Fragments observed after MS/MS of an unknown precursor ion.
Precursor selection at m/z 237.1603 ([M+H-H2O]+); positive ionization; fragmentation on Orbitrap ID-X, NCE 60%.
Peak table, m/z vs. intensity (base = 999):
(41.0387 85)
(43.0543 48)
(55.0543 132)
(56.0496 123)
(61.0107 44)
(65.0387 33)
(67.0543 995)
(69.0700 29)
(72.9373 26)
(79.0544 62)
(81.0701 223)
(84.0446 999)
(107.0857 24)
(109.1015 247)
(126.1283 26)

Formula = C13H22N2O3
Smiles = CC1CCCC(O)(CNC(=O)C2CCC(=O)N2)C1
